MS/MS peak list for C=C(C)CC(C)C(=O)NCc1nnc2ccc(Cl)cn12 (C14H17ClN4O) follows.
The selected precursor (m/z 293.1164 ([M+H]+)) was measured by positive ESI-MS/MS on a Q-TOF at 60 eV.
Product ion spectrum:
INTENSE: 99.996,111.996,127.007,154.017 [C6H5ClN3+],166.017 [C7H5ClN3+]. MODERATE: 76.019,92.038,102.035.
